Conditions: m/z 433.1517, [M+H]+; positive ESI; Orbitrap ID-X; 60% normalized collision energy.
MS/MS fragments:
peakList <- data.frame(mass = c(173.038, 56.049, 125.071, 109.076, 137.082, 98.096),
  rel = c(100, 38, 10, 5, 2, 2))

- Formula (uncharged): C18H23F3N4O3S
- Please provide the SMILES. Cc1nn(C)c(C)c1S(=O)(=O)N1CCC(COc2cccc(C(F)(F)F)n2)CC1
